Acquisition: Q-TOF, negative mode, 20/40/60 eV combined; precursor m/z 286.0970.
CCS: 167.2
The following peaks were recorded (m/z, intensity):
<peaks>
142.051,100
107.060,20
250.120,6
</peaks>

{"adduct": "[M+Cl]-", "candidate_formulas": "C12H17N3O3 (+2.4 ppm), C10H19F2N3S (+3.3 ppm), C10H22NO4P (-4.2 ppm); 9 CHNOPSFCl formulas within 10 ppm", "formula": "C12H17N3O3", "smiles": "c1(NC(=O)NC2(CO)CCOC2)ccnc(C)c1", "name": "3-[3-(hydroxymethyl)oxolan-3-yl]-1-(2-methylpyridin-4-yl)urea"}
